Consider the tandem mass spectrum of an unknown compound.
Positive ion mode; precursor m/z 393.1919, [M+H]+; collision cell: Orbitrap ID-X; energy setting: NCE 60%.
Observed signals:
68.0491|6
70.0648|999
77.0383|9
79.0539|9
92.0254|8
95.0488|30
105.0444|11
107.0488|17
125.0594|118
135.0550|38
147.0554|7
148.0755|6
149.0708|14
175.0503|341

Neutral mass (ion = [M+H]+): 393.1919 - 1.0073 = 392.1846 Da.
How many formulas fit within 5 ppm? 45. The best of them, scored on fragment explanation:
C22H24N4O3 -0.6 ppm, 100%
C17H25ClN8O +1.6 ppm, 100%
C16H25N8O2P +2.1 ppm, 100%
Candidate C22H24N4O3 preferred (-0.6 ppm, RDBE 13); candidates such as C17H25ClN8O achieve the same coverage only with more heteroatom kinds.
Key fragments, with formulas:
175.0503 C9H7N2O2+, loss of C13H18N2O
135.0550 C7H7N2O+, loss of C15H18N2O2
70.0648 C4H8N+, loss of C18H17N3O3; pyrrolinium (proline/pyrrolidine immonium)
Substructures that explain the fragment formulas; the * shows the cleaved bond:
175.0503 *c1nc(-c2cccc(OC)c2)no1
70.0648 *C1CCCN1*
Result: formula C22H24N4O3, SMILES COc1cccc(-c2noc(C3CCCN3C(=O)Nc3cc(C)cc(C)c3)n2)c1
